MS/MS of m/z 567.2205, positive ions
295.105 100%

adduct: [2M+Na]+
formula: C15H16N2O3
fragments: 295.105 C15H16N2NaO3+
instrument: Bruker timsTOF Pro 2
collision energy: 20 eV
ccs: 232.6
